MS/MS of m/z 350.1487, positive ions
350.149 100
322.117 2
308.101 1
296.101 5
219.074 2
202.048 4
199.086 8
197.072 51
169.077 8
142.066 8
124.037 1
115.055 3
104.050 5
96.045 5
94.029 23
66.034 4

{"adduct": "[M+H]+", "neutral_mass": "349.1402", "candidate_formulas": "C12H23N5O5S (-1.6 ppm), C18H18F3N3O (+3.5 ppm), C9H25Cl2N7O3 (+5.2 ppm); 62 CHNOPSFCl formulas within 10 ppm", "formula": "C18H18F3N3O", "fragments": "199.086 C12H11N2O+, 197.072 C12H9N2O+, 169.077 C11H9N2+, 142.066 C7H9FNO+, 94.029 C5H4NO+", "smiles": "FC(F)(F)CN(C(=O)c1cnc(-c2ccccc2)nc1C)C1CCC1", "instrument": "Bruker timsTOF Pro 2", "collision_energy": "stepped 20/40/60 eV", "ccs": "180.2"}
